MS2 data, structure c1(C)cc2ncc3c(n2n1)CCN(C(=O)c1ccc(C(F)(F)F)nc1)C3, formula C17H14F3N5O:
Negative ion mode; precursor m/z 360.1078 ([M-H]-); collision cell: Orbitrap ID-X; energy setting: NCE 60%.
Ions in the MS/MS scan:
{"peaks": {"41.9979": [56, "CNO-"], "68.9950": [32, "CF3-"], "76.0186": [12, "C5H2N-"], "132.0558": [18, "C7H6N3-"], "136.9973": 14, "146.0211": [100, "C6H3F3N-"], "152.0076": 23, "185.0821": [15, "C10H9N4-"]}}
